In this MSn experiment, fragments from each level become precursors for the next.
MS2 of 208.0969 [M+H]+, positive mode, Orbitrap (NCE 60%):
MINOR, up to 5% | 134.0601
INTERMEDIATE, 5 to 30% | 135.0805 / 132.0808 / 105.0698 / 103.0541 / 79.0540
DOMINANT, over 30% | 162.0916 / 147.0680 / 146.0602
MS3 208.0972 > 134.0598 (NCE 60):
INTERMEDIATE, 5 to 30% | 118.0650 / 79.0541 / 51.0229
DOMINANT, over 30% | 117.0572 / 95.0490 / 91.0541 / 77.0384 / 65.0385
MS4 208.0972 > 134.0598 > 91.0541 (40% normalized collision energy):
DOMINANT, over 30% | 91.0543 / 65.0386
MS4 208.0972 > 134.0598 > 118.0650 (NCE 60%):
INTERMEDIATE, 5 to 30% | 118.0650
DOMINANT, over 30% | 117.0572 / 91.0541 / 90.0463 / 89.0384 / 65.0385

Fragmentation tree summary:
C11H14NO3+ -(C3H6O2)-> C8H8NO+ -(CHNO)-> C7H7+
C11H14NO3+ -(C3H6O2)-> C8H8NO+ -(O)-> C8H8N+
Which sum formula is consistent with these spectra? C11H13NO3. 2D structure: COc1cccc2c1CCNC2C(=O)O.
